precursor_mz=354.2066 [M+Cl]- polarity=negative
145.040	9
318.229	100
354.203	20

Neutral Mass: 319.2372
Candidate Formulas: C17H29N5O (0.0 ppm), C17H37NS2 (+1.4 ppm), C14H30FN5O2 (-3.6 ppm); 4 CHNOPSFCl formulas within 5 ppm
Formula: C17H29N5O
Fragments: 318.229 C17H28N5O-
Smiles: CC1(C)CC(=NNC(=O)c2cc(C(C)(C)C)[nH]n2)CC(C)(C)N1
Instrument: Orbitrap ID-X
Collision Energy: 20% (normalized)
